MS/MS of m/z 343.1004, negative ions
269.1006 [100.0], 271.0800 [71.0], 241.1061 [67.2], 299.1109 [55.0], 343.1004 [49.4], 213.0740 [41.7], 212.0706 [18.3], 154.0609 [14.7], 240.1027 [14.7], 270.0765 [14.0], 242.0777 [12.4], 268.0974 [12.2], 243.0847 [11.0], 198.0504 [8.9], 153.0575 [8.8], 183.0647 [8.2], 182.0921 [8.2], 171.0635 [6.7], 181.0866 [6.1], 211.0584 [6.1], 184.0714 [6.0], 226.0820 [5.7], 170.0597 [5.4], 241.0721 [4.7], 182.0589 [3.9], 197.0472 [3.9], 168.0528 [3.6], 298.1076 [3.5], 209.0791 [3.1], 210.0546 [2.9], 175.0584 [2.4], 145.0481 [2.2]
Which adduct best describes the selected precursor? [M+Cl]-
Which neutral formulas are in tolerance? C15H26Cl2O2 (0.0 ppm), C14H17F5N2 (-0.6 ppm), C14H20N4O2S (+1.0 ppm), C13H25ClN2O2S (-5.0 ppm); 17 CHNOPSFCl formulas within 5 ppm
Which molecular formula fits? C14H20N4O2S
Q: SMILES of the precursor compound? CCOC(=O)C1=C(C)NC(=S)NC1c1cn(CC)nc1C
Instrument: Orbitrap ID-X
CE: merged NCE 20/30/60
